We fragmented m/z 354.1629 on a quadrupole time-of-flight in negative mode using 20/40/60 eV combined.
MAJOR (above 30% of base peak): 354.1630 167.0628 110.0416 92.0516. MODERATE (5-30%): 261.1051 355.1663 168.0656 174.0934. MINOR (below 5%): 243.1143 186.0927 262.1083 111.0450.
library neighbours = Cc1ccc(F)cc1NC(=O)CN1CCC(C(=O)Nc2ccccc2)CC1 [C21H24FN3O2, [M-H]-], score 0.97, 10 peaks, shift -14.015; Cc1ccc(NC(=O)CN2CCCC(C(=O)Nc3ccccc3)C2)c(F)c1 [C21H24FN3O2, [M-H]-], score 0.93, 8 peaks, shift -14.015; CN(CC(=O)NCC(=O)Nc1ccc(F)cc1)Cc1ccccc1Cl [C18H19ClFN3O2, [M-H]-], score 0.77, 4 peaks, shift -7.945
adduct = [M-H]-
candidate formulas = C20H22FN3O2 (+1.6 ppm), C19H27ClFNO2 (-3.5 ppm), C13H19F2N9O (+6.0 ppm); 49 CHNOPSFCl formulas within 10 ppm
formula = C20H22FN3O2
fragments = 261.1051 C14H14FN2O2-, 243.1143 C14H15N2O2-, 167.0628 C8H8FN2O-, 110.0416 C6H5FN-
rdbe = 11
smiles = O=C(CN1CCC(C(=O)Nc2ccccc2)CC1)Nc1ccc(F)cc1
name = 1-{[(4-fluorophenyl)carbamoyl]methyl}-N-phenylpiperidine-4-carboxamide
